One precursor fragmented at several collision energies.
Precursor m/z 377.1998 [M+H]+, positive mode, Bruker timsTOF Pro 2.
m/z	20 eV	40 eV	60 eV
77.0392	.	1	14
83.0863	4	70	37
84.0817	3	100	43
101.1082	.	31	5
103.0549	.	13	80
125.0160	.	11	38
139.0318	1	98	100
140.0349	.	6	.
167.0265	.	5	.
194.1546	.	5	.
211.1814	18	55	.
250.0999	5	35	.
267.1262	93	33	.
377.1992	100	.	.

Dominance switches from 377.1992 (C21H30ClN2O2+) to 139.0318 (C8H8Cl+) across the collision energy range.
Main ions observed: 267.1262 C14H20ClN2O+, 250.0999 C14H17ClNO+, 211.1814 C12H23N2O+, 139.0318 C8H8Cl+, 125.0160 C7H6Cl+, 103.0549 C8H7+, 101.1082 C5H13N2+, 84.0817 C5H10N+. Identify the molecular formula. C21H29ClN2O2. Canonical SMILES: O=C(NC1CCN(C(=O)CCc2ccccc2Cl)CC1)C1CCCCC1.
